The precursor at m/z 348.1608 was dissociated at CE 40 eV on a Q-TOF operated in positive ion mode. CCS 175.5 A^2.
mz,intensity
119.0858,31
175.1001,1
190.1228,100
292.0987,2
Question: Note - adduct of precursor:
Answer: [M+Na]+
Question: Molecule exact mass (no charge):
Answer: 325.1712
Question: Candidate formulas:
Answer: C17H27NO3S (+1.3 ppm), C14H28FNO4S (-2.2 ppm), C12H28ClN5OS (+3.9 ppm), C14H26ClF2N3O (-5.1 ppm); 26 CHNOPSFCl formulas within 10 ppm
Question: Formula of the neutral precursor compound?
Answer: C17H27NO3S
Question: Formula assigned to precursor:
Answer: C17H27NNaO3S+
Question: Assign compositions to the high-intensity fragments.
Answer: 190.1228 C12H16NO+, 119.0858 C9H11+
Question: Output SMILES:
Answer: Cc1ccc(C(C)C(=O)N(CCS(C)(=O)=O)C(C)(C)C)cc1
